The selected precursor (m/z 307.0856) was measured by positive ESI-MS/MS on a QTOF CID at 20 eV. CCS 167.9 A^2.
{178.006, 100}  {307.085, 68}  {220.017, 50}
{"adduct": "[M+H]+", "formula": "C15H15ClN2O3", "precursor_ion": "C15H16ClN2O3+", "rdbe": "9", "smiles": "Cc1onc(-c2cccc(Cl)c2)c1C(=O)N1CC(C)(O)C1"}
